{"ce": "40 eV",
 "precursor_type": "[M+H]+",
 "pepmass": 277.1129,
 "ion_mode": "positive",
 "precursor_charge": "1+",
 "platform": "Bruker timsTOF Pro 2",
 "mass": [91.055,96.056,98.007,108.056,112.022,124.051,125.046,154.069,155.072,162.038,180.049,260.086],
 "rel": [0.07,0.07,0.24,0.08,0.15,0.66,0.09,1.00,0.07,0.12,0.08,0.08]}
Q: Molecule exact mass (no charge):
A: 276.1045
Q: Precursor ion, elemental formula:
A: C13H17N4OS+
Q: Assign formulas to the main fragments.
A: 154.069 C8H12NS+, 124.051 C5H6N3O+, 98.007 C4H4NS+
Q: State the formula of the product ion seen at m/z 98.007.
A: C4H4NS+
Q: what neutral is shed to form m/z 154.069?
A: C5H5N3O
Q: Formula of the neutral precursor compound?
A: C13H16N4OS
Q: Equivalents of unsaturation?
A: 8
Q: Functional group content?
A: amide; pyrazole; thiazole
Q: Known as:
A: 4-cyclopentyl-N-(1-methyl-1H-pyrazol-3-yl)-1,3-thiazole-5-carboxamide
Q: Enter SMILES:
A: C1CCCC1c1ncsc1C(=O)Nc1ccn(C)n1
